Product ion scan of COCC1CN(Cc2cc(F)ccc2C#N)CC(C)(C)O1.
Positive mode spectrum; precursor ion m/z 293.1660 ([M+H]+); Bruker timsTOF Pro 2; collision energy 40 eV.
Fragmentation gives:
**+++, over 30%** 84.0818 [C5H10N+] 134.0409 [C8H5FN+]
**++, 5 to 30%** 107.0301 [C7H4F+] 159.1267 163.0677 [C9H8FN2+] 177.0830 [C10H10FN2+] 189.0831 [C11H10FN2+] 205.1142 [C12H14FN2+]
**+, up to 5%** 149.0515 [C8H6FN2+] 151.0674 [C8H8FN2+]
Ion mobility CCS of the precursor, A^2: 166.7
